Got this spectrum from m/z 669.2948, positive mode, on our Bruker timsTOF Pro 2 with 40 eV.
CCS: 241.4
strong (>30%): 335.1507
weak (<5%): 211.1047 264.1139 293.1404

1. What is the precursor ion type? [2M+H]+
2. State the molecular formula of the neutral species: C19H18N4O2
3. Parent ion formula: C38H37N8O4+
4. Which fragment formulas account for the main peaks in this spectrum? 335.1507 C19H19N4O2+; 293.1404 C17H17N4O+; 264.1139 C16H14N3O+
5. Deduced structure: CC(=O)N1CC(C(=O)Nc2cccc(-c3nc4ccccc4[nH]3)c2)C1
